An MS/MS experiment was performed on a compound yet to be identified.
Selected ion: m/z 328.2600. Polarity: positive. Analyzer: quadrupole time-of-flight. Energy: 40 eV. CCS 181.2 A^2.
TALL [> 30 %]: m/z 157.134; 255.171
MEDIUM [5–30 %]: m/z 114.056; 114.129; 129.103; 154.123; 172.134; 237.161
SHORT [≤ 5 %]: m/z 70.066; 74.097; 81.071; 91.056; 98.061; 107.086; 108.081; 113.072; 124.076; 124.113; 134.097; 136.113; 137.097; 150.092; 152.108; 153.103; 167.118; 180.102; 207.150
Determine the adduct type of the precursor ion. [M+H]+
Proposed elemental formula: C17H33N3O3
Which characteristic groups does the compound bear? alcohol; tertiary amine; urea; pyrrolidine
Structure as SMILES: CCN(CC)C(C)CNC(=O)N1CCCC1C1COCCC1O
